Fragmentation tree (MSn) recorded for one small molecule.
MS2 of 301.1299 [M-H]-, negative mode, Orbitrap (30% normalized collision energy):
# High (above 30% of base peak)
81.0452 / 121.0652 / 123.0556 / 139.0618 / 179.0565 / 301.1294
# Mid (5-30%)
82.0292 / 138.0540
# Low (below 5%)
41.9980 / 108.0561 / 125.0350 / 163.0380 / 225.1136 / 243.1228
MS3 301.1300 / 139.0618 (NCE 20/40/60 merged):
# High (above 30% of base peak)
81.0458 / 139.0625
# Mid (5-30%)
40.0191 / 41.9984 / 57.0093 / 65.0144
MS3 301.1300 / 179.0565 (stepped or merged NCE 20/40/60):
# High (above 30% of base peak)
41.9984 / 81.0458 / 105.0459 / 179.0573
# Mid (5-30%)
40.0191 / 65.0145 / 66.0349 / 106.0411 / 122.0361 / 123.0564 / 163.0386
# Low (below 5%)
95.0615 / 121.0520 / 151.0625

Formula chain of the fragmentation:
C15H17N4O3-, minus C10H10O2 gives C5H7N4O-
C15H17N4O3-, minus C8H10O gives C7H7N4O2-
Q: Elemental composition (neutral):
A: C15H18N4O3
Q: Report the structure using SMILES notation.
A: CCc1ccc(OCC(=O)NNC(=O)c2cc(C)[nH]n2)cc1
Q: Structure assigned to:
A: N'-[(4-ethylphenoxy)acetyl]-3-methyl-1H-pyrazole-5-carbohydrazide
